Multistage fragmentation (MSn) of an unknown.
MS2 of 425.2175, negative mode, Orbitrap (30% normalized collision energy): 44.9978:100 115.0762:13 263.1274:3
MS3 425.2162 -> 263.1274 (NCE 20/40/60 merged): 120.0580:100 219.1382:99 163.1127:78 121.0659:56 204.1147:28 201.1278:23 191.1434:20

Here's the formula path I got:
C22H33O8- -(C7H14O4)-> C15H19O4-
Precursor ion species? [M+HCOO]-. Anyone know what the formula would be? C21H32O6. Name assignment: (7,9b-Dihydroxy-6,6,9a-trimethyl-3-oxo-1,5,5a,7,8,9-hexahydrobenzo[e][2]benzofuran-5-yl) hexanoate. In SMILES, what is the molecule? CCCCCC(=O)OC1C=C2C(=O)OCC2(O)C2(C)CCC(O)C(C)(C)C12.
